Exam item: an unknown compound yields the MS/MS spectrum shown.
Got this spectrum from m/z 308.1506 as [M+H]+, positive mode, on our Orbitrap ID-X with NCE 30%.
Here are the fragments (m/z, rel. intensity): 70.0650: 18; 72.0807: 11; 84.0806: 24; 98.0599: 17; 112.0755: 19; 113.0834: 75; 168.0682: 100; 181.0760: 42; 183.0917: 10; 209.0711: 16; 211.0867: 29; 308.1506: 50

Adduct [M+H]+ -> M = 308.1506 - 1.0073 = 307.1433 Da
Of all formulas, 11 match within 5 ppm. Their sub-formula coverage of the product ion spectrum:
C17H17N5O 0.0 ppm, 100%
C13H22FNO6 +0.7 ppm, 45%
C9H21N7O3S +2.2 ppm, 45%
C14H18FN5O2 -3.7 ppm, 76%
C16H21NO5 +4.4 ppm, 45%
Going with C17H17N5O here - most fragments fit it, 0.0 ppm off, RDBE 12.
Interpreting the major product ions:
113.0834 C6H11NO+, loss of C11H7N4
112.0755 C6H10NO+, loss of C11H8N4
98.0599 C5H8NO+, loss of C12H10N4
84.0806 C5H10N+, loss of C12H8N4O
72.0807 C4H10N+, loss of C13H8N4O
70.0650 C4H8N+, loss of C13H10N4O; pyrrolinium (proline/pyrrolidine immonium)
Candidate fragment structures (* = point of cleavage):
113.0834 *CC(=O)N1CCCC1
112.0755 *CC(=O)N1CCCC1
98.0599 *C(=O)N1CCCC1
72.0807 *N1CCCC1
So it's c1cccc2cc(-c3cn(CC(=O)N4CCCC4)nn3)cnc12, which fits C17H17N5O.
